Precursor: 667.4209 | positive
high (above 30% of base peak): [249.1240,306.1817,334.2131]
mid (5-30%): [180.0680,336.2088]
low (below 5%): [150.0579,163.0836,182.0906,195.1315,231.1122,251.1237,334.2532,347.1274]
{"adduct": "[2M+H]+", "formula": "C18H27N3O3", "fragments": "334.2131 C18H28N3O3+, 306.1817 C16H24N3O3+, 249.1240 C13H17N2O3+, 231.1122 C13H15N2O2+", "groups": "amide, tertiary amine, piperidine, pyrrolidine", "smiles": "O=C(c1coc(C2CCOCC2)n1)N1CCC(N2CCCCC2)C1", "instrument": "Bruker timsTOF Pro 2", "collision_energy": "60 eV", "ccs": "257.8"}
